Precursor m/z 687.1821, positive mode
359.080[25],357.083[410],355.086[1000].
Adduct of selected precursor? [2M+Na]+. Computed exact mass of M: 332.0961. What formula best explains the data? C14H21ClN2O3S. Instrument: Bruker timsTOF Pro 2. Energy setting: 20 eV. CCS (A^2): 250.6.
